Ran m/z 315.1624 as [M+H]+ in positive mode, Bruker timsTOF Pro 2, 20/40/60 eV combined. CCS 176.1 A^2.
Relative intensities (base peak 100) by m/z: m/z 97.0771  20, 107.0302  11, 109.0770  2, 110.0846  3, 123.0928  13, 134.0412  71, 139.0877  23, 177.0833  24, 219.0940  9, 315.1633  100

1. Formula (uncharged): C17H19FN4O
2. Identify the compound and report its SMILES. Cc1n[nH]c(C)c1C1COCCN1Cc1ccc(C#N)cc1F
3. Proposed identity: 4-{[3-(3,5-dimethyl-1H-pyrazol-4-yl)morpholin-4-yl]methyl}-3-fluorobenzonitrile
